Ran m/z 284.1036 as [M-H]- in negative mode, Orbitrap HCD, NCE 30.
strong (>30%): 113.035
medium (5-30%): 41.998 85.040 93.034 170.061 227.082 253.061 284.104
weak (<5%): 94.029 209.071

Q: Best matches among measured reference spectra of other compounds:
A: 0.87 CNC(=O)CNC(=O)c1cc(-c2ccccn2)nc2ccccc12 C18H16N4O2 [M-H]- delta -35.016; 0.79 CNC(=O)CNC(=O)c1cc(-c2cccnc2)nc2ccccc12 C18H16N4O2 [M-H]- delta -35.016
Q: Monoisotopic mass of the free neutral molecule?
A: 285.1113
Q: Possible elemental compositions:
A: C12H19ClF3NO (+0.5 ppm), C11H19F3NO2P (+1.1 ppm), C15H15N3O3 (-1.6 ppm), C10H15F4N3O2 (+2.9 ppm); 14 CHNOPSFCl formulas within 5 ppm
Q: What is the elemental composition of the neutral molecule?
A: C15H15N3O3
Q: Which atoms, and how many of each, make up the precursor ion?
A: C15H14N3O3-
Q: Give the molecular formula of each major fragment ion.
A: 227.082 C13H11N2O2-; 113.035 C4H5N2O2-; 93.034 C6H5O-; 85.040 C3H5N2O-; 41.998 CNO-
Q: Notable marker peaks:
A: 41.998 = cyanate
Q: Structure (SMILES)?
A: CNC(=O)CNC(=O)c1ccnc(Oc2ccccc2)c1
